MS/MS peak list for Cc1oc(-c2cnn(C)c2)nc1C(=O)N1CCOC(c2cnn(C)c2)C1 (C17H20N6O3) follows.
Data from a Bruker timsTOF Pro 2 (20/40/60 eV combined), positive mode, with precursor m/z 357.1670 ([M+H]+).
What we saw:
m/e	intensity
357.1678	29
270.1348	13
233.1041	82
190.0618	61
189.0777	14
162.0670	32
150.1037	17
148.0511	27
121.0770	7
120.0565	100
109.0404	22
93.0455	10
Ion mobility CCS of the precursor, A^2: 189.2
